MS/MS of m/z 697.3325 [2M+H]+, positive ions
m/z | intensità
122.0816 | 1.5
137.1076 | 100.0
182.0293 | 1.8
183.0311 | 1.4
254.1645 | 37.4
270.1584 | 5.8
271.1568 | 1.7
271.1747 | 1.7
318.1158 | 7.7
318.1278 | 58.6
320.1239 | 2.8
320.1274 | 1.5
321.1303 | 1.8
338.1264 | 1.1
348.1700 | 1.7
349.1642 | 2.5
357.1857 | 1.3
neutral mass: 348.1620
formula: C17H24N4O2S
fragments: 137.1076 C8H13N2+
groups: aniline nitrogen; sulfonamide; benzene ring; pyrazole
smiles: CNS(=O)(=O)c1ccc2c(c1)CCN2Cc1c[nH]nc1C(C)(C)C
instrument: Bruker timsTOF Pro 2
collision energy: 40 eV
ccs: 260.8
